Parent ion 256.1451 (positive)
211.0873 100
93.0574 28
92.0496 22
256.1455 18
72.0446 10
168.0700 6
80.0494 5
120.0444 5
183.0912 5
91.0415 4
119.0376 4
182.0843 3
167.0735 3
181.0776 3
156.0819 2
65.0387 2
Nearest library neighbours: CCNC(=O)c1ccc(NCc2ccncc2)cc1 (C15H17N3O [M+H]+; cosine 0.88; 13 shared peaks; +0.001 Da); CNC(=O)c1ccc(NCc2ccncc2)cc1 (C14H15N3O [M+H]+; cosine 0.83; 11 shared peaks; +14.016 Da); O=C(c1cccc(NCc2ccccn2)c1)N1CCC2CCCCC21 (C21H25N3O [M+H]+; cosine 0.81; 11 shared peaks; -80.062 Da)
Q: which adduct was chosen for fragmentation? [M+H]+
Possible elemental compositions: C7H19ClFN7 (+1.5 ppm), C15H17N3O (+2.6 ppm), C7H21N5O3S (+5.1 ppm); 11 CHNOPSFCl formulas within 10 ppm
Q: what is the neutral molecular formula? C15H17N3O
Assign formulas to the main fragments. 211.0873 C13H11N2O+; 93.0574 C6H7N+; 92.0496 C6H6N+; 80.0494 C5H6N+; 72.0446 C3H6NO+
Functional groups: amide; aniline nitrogen; benzene ring; pyridine
What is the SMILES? c1(NCc2ccncc2)ccc(C(=O)N(C)C)cc1
Instrument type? Bruker timsTOF Pro 2
Collision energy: stepped 20/40/60 eV
Collision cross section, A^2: 165.8
